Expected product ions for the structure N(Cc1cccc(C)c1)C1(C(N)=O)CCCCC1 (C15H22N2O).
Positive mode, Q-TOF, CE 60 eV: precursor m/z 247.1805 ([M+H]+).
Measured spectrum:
> (105.070,100) = C8H9+
> (103.055,37) = C8H7+
> (79.054,51) = C6H7+
> (77.039,90) = C6H5+
Ion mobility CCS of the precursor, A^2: 161.0
